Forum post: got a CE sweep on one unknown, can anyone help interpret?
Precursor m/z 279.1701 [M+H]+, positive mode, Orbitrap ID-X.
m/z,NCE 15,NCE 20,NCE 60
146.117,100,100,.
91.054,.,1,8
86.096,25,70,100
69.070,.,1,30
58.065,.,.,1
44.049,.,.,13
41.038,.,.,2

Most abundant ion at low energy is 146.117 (C7H16NO2+); at high energy it is 86.096 (C5H12N+).
{"fragments": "146.117 C7H16NO2+, 86.096 C5H12N+, 69.070 C5H9+, 44.049 C2H6N+", "formula": "C15H22N2O3", "smiles": "CCC(C)C(NC(=O)NCc1ccccc1)C(=O)OC"}
